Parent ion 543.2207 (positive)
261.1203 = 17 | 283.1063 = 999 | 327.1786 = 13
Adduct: [2M+Na]+
Neutral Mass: 260.1161
Formula: C14H16N2O3
Fragments: 283.1063 C14H16N2NaO3+
Instrument: Bruker timsTOF Pro 2
Collision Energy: 20 eV
Ccs: 233.7
